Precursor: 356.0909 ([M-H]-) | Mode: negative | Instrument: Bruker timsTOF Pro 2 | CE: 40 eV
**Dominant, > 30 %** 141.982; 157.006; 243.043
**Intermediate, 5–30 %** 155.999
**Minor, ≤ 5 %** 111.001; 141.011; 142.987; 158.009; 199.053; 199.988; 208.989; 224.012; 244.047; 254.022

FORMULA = C16H20ClNO6
SMILES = OC(=O)C1COCCN1C(=O)c1cc(Cl)c(OCCC)c(OC)c1
